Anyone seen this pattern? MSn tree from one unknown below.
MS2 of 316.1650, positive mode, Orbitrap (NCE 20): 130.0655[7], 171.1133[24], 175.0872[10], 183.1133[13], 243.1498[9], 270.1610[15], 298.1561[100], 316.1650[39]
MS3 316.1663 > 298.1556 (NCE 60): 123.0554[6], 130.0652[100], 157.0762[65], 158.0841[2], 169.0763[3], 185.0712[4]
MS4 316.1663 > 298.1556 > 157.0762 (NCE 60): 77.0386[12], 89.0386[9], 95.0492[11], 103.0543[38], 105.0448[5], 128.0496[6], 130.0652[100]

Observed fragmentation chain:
C17H22N3O3+ -(H2O)-> C17H20N3O2+ -(C7H11NO2)-> C10H9N2+
What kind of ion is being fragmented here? [M+H]+. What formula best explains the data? C17H21N3O3. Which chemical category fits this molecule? Indoles and derivatives / Pyrroloindoles. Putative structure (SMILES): CC(C)CC1NC(=O)C2CC3(O)c4ccccc4NC3N2C1=O.
